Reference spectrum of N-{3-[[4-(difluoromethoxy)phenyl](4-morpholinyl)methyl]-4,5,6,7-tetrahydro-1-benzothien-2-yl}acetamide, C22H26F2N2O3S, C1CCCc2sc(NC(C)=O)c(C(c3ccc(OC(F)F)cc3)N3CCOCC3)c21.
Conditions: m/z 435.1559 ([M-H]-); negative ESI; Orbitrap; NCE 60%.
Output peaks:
41.998 (8), 74.990 (7), 93.034 (11), 148.052 (6), 151.045 (8), 162.037 (28), 199.056 (24), 238.068 (10), 255.072 (6), 279.065 (13), 298.090 (51), 306.076 (100)
